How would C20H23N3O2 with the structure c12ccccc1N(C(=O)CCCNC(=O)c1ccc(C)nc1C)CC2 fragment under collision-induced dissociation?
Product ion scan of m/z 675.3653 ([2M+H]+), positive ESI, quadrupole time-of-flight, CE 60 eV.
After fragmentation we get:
big peaks (over 30%): 134.0601 [C8H8NO+]
mid-size peaks (5 to 30%): 106.0655 [C7H8N+],188.1071 [C12H14NO+],338.1864 [C20H24N3O2+]
small peaks (up to 5%): 219.1129 [C12H15N2O2+]
